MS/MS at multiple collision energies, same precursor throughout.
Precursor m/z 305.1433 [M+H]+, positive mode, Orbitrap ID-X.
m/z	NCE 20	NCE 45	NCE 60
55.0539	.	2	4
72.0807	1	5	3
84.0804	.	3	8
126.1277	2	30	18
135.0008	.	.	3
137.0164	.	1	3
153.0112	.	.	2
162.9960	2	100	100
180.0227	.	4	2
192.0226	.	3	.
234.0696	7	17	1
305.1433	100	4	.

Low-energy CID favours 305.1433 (C15H21N4OS+), whereas high-energy CID favours 162.9960 (C7H3N2OS+).
{"fragments": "234.0696 C11H12N3OS+; 162.9960 C7H3N2OS+; 126.1277 C8H16N+", "formula": "C15H20N4OS", "smiles": "C1CCCN1CCCCNC(=O)c1ccc2nsnc2c1"}
